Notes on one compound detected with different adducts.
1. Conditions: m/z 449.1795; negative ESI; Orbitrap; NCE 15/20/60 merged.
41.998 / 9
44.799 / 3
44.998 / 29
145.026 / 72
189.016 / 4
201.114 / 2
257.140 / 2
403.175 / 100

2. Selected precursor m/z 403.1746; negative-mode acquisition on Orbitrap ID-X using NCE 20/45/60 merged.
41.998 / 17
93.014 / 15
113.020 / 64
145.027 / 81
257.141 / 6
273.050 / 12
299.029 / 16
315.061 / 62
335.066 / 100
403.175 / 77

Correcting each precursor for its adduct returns 404.1813 from 449.1795 as [M+HCOO]-, 404.1819 from 403.1746 as [M-H]-.
1. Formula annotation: C21H23F3N4O
2. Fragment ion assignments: from the [M+HCOO]- precursor, 403.175 C21H22F3N4O-; 41.998 CNO-
3. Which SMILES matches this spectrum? O=C(NC1CCN(c2cc3c(nn2)CCCC3)CC1)c1cccc(C(F)(F)F)c1
